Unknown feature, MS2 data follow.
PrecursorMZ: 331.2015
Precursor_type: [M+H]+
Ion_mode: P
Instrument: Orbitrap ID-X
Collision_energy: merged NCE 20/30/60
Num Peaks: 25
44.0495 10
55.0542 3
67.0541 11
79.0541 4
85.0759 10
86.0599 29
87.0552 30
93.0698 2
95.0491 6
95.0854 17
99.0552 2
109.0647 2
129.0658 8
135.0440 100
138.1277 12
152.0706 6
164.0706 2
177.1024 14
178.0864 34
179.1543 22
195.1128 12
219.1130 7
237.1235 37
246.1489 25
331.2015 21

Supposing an [M+H]+ ion, M works out to 331.2015 - 1.0073 = 330.1942 Da.
Neutral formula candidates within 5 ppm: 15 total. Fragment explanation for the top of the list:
C19H26N2O3 -0.4 ppm, 100%
C13H27N6O2P +2.8 ppm, 89%
C12H23FN8O2 +4.3 ppm, 89%
Top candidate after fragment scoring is C19H26N2O3 at -0.4 ppm with RDBE 8.
What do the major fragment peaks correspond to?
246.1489 C15H20NO2+, loss of C4H7NO
237.1235 C12H17N2O3+, loss of C7H10
178.0864 C10H12NO2+, loss of C9H15NO
135.0440 C8H7O2+, loss of C11H20N2O
86.0599 C4H8NO+, loss of C15H19NO2
Assign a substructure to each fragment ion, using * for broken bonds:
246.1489 *N(CC1(*)CCCCC1)C(=O)c1occ2c1CCC2
237.1235 *N(CCN(*)C(=O)c1occ2c1CCC2)C(C)=O
135.0440 *C(=O)c1occ2c1CCC2
86.0599 *CCN(*)C(C)=O
With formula C19H26N2O3, the structure that explains the spectrum is CC(=O)N1CCN(C(=O)c2occ3c2CCC3)CC12CCCCC2.
